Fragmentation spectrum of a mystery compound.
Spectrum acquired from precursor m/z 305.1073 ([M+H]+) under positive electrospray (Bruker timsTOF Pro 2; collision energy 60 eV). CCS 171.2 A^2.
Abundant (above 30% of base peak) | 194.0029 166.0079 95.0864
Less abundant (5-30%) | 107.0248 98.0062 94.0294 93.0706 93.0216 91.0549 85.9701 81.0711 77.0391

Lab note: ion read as [M+H]+, so M = 305.1073 - 1.0073 = 304.1000 Da.
Accurate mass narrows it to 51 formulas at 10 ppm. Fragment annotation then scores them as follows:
C14H16N4O2S +2.1 ppm, 100%
C13H18ClFN2O3 +3.4 ppm, 95%
C12H18FN2O4P +4.0 ppm, 95%
C9H17ClN8S +4.9 ppm, 95%
C11H14F2N4O4 +5.6 ppm, 95%
In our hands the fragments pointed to C14H16N4O2S: +2.1 ppm, RDBE 9.
Sub-formulas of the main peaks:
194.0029 C7H4N3O2S+, loss of C7H13N
166.0079 C6H4N3OS+, loss of C8H13NO
95.0864 C7H11+, loss of C7H6N4O2S
94.0294 C5H4NO+, loss of C9H13N3OS
93.0706 C7H9+, loss of C7H8N4O2S
Bond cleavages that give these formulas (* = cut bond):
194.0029 *C(=O)Nc1nnc(-c2ccco2)s1
166.0079 *Nc1nnc(-c2ccco2)s1
95.0864 *CC1CCCC1C*
93.0706 *CC1CCCC1C*
Identified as O=C(Nc1nnc(-c2ccco2)s1)N1CC2CCCC2C1 (molecular formula C14H16N4O2S).
Record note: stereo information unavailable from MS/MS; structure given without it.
